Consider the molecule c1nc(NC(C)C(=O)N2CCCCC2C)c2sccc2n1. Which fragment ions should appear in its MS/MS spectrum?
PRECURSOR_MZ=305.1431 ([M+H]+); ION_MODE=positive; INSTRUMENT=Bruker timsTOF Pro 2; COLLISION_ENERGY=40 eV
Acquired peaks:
100.113(6) <C6H14N+>,
151.033(16),
178.044(100) <C8H8N3S+>,
180.040(5)
Ion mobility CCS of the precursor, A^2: 175.8
